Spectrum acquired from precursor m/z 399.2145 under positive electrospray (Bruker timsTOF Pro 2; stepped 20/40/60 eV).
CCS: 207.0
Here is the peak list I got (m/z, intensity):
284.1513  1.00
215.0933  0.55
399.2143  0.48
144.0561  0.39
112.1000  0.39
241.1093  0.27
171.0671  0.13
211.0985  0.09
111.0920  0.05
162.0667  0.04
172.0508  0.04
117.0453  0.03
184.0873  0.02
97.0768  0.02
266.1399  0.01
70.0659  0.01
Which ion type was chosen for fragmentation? [M+H]+. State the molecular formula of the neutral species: C20H26N6O3. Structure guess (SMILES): CC(C(=O)N1CCOCC1)N1CCN(C(=O)c2cc(-n3ccnc3)ccn2)CC1.
